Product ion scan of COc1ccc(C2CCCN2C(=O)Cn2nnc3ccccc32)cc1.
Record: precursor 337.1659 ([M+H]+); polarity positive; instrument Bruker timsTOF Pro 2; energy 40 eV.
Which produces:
121.066 100 C8H9O+
70.065 78 C4H8N+
218.119 55 C13H16NO2+
161.096 27 C11H13O+
146.073 10
91.054 10 C7H7+
83.073 9 C5H9N+
190.124 9 C12H16NO+
Collision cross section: 181.0
